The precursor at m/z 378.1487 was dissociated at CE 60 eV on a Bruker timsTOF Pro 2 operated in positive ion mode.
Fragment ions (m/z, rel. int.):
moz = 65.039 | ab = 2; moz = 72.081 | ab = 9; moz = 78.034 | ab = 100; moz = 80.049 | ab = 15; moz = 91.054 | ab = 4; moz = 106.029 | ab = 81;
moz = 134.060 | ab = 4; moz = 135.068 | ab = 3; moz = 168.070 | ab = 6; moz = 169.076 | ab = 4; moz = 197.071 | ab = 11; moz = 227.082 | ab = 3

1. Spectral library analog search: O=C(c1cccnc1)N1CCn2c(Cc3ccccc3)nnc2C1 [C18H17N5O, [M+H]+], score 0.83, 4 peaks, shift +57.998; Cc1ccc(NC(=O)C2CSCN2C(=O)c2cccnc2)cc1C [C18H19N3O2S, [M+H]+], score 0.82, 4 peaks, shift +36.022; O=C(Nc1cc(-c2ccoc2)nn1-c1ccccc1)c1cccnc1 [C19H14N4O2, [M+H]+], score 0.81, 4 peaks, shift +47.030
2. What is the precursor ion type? [M+H]+
3. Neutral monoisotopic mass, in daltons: 377.1409
4. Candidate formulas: C13H26F2NO7P (-0.2 ppm), C11H29ClN5O3PS (-0.8 ppm), C18H23N3O4S (+1.3 ppm), C15H30ClF2NOS2 (-3.0 ppm), C17H26Cl2FN3O (-6.0 ppm); 97 CHNOPSFCl formulas within 10 ppm
5. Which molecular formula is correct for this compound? C18H23N3O4S
6. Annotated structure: CCOc1ccc(NC(=O)c2cccnc2)cc1S(=O)(=O)N(CC)CC
7. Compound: N-[3-(diethylsulfamoyl)-4-ethoxyphenyl]pyridine-3-carboxamide
